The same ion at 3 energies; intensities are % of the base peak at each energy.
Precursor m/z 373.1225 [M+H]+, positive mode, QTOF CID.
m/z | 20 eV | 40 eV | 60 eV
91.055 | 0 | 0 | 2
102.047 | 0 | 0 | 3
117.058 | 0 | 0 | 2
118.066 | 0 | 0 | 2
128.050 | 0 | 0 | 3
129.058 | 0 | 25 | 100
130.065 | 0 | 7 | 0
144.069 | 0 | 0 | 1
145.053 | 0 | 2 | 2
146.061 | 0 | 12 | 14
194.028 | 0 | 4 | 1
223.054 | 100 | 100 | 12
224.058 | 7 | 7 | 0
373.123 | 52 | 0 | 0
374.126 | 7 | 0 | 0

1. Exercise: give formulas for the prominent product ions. 146.061 C9H8NO+; 129.058 C9H7N+
2. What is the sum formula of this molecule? C19H20N2O4S
3. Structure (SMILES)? COc1ccc(C(CO)N(C)S(=O)(=O)c2cccc3cnccc23)cc1
